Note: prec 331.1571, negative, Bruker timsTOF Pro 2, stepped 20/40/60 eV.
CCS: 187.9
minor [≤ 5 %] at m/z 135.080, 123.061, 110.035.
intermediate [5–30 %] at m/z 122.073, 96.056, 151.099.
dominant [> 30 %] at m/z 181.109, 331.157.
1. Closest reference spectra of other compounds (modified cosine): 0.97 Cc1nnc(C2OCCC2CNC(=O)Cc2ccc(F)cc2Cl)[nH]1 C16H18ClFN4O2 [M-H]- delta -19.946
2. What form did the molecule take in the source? [M-H]-
3. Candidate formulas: C17H21FN4O2 (-1.4 ppm), C16H25FO6 (+2.6 ppm), C16H28O5S (-4.1 ppm), C14H25ClN4O3 (+8.6 ppm); 42 CHNOPSFCl formulas within 10 ppm
4. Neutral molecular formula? C17H21FN4O2
5. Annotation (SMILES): Cc1ccc(F)c(CC(=O)NCC2CCOC2c2nnc(C)[nH]2)c1
